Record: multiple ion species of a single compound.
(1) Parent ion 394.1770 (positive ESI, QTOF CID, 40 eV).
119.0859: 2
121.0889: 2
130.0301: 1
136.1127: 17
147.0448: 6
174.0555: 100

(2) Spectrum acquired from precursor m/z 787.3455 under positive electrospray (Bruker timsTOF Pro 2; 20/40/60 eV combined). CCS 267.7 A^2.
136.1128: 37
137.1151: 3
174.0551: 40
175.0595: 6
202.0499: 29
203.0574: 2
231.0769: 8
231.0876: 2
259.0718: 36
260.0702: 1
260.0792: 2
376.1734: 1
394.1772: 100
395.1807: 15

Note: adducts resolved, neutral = 393.1697 from 394.1770 as [M+H]+; 393.1691 from 787.3455 as [2M+H]+.
Question: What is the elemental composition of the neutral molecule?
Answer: C22H23N3O4
Question: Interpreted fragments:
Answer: from the [M+H]+ precursor, 174.0555 C10H8NO2+, 136.1127 C9H14N+
Question: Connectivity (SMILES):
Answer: Cc1cc(C)c(NC(=O)CNC(=O)C(C)N2C(=O)c3ccccc3C2=O)c(C)c1
